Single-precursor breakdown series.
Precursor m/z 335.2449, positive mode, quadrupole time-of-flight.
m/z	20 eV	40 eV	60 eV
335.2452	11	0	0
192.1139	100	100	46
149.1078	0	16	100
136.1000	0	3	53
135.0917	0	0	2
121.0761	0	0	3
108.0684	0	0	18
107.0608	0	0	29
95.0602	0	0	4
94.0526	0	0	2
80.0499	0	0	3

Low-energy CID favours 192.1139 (C10H14N3O+), whereas high-energy CID favours 149.1078 (C9H13N2+).
{"adduct": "[M+H]+", "formula": "C18H30N4O2", "smiles": "CC(C)CC1COCCN1C(=O)NCCc1cn2c(n1)CCCC2"}
